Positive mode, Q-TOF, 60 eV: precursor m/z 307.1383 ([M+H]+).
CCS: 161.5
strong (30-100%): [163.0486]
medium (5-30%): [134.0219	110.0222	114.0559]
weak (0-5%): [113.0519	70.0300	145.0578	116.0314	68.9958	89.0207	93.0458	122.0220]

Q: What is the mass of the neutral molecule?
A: 306.1304
Q: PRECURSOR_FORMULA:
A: C12H18F3N4O2+
Q: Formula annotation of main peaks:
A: 163.0486 C6H6F3N2+, 134.0219 C5H3F3N+, 114.0559 C5H8NO2+, 70.0300 C3H4NO+
Q: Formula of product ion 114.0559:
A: C5H8NO2+
Q: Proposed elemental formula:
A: C12H17F3N4O2
Q: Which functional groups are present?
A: urea; morpholine; pyrazole; trifluoromethyl
Q: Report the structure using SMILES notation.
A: CN(Cc1cn(C)nc1C(F)(F)F)C(=O)N1CCOCC1
